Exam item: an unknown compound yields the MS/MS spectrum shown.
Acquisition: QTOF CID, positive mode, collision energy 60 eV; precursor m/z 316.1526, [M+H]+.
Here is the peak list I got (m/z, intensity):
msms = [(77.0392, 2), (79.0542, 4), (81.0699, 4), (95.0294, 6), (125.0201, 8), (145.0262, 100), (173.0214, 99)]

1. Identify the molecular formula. C16H20F3NO2
2. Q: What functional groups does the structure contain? amide, alcohol, benzene ring, aryl fluoride
3. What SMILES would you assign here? O=C(NCC1CCCC(CO)C1)c1cccc(C(F)F)c1F
4. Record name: 3-(difluoromethyl)-2-fluoro-N-{[(1S,3R)-3-(hydroxymethyl)cyclohexyl]methyl}benzamide
